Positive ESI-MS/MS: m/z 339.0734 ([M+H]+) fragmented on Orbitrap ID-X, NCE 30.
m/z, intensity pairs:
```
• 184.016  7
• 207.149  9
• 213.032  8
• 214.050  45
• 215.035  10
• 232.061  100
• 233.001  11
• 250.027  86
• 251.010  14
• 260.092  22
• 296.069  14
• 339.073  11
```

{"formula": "C15H15ClN2O5", "fragments": "296.069 C14H15ClNO4+; 260.092 C14H14NO4+; 251.010 C12H8ClO4+; 250.027 C12H9ClNO3+; 233.001 C12H6ClO3+; 232.061 C12H10NO4+; 215.035 C12H7O4+; 214.050 C12H8NO3+", "groups": "ester, urea, benzene ring, aryl chloride", "smiles": "CCOC(=O)C1=C(C)NC(=O)NC1c1cc2c(cc1Cl)OCO2"}
